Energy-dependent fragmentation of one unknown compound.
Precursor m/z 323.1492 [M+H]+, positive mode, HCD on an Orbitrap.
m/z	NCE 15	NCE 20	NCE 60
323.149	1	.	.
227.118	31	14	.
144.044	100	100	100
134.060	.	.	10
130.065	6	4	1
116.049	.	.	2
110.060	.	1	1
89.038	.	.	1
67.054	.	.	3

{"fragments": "227.118 C14H15N2O+, 144.044 C9H6NO+", "formula": "C18H18N4O2", "smiles": "O=C(c1ccc2[nH]ccc2c1)N1CCC(Oc2cccnn2)CC1"}
